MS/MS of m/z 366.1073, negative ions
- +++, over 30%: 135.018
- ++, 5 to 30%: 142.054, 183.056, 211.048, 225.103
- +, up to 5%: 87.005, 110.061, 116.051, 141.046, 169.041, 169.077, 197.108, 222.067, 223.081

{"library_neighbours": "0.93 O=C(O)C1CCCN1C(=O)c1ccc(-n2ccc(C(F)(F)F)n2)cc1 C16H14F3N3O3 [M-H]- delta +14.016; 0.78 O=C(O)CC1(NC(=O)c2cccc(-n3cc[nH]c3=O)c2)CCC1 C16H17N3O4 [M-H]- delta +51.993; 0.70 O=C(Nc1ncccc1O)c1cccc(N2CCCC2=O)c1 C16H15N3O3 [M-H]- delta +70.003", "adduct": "[M-H]-", "neutral_mass": "367.1144", "candidate_formulas": "C17H16F3N3O3 (+0.5 ppm), C11H17F3N7O2P (+3.4 ppm), C10H22FNO12 (+5.4 ppm), C9H24Cl2FN7OS (+5.9 ppm), C8H24ClFN7O2PS (+6.4 ppm); 105 CHNOPSFCl formulas within 10 ppm", "formula": "C17H16F3N3O3", "smiles": "c1(C(F)(F)F)ccn(-c2ccc(C(=O)N3CCCCC3C(=O)O)cc2)n1", "instrument": "Bruker timsTOF Pro 2", "collision_energy": "60 eV", "ccs": "190.2"}
